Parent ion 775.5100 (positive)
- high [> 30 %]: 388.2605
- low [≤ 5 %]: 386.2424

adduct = [2M+H]+
formula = C22H33N3O3
instrument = Bruker timsTOF Pro 2
collision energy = 20 eV
ccs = 278.3
